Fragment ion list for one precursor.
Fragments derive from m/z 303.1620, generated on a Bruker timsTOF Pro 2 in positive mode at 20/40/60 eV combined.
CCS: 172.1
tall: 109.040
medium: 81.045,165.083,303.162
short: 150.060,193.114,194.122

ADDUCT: [M+H]+
FORMULA: C16H19FN4O
GROUPS: amide, aniline nitrogen, benzene ring, imidazole, aryl fluoride
SMILES: c1(C(=O)N2CCN(CCC)c3cc(F)ccc32)cn(C)cn1
